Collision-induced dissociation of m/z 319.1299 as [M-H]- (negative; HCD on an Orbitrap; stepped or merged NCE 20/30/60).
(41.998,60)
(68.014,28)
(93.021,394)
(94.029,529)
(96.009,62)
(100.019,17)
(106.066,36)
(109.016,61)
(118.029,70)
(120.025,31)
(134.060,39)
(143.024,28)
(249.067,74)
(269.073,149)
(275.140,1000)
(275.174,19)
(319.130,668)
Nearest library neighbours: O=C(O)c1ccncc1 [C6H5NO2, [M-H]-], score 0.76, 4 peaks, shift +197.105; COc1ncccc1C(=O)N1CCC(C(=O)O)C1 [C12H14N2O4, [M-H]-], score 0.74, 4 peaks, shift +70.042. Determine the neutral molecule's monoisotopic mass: 320.1372. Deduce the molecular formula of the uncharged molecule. C16H20N2O5. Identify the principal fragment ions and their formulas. 275.140 C15H19N2O3-, 134.060 C8H8NO-, 118.029 C7H4NO-, 109.016 C5H3NO2-, 96.009 C4H2NO2-, 94.029 C5H4NO-, 93.021 C5H3NO-, 41.998 CNO-. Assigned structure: C1(Oc2cc(C(=O)N3CCCC(C(=O)O)C3)ccn2)CCOC1.
